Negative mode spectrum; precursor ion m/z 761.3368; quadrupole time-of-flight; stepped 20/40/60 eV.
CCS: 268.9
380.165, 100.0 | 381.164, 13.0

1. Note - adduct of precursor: [2M-H]-
2. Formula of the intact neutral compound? C18H27N3O4S
3. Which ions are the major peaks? 380.165 C18H26N3O4S-
